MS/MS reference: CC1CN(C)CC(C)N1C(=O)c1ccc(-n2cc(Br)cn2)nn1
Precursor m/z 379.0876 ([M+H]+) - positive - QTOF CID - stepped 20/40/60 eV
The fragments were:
STRONG [above 30% of base peak] | 249.9726 [C8H5BrN5+]; 308.0145 [C11H11BrN5O+]; 322.0300 [C12H13BrN5O+]; 379.0878 [C15H20BrN6O+]
MEDIUM [5-30%] | 116.0375; 116.9337; 143.0482; 171.9508; 222.9585; 250.9597
WEAK [below 5%] | 127.1238 [C7H15N2+]; 144.0438; 144.9400 [C3H2BrN2+]; 145.0510 [C7H5N4+]; 167.9442; 170.0469 [C8H4N5+]; 194.9556; 253.0086; 361.0772 [C15H18BrN6+]
CCS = 184.1
